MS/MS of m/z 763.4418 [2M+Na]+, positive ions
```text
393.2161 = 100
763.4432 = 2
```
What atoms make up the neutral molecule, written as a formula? C22H30N2O3
Instrument: Bruker timsTOF Pro 2
Energy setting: 20/40/60 eV combined
Collision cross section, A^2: 272.5
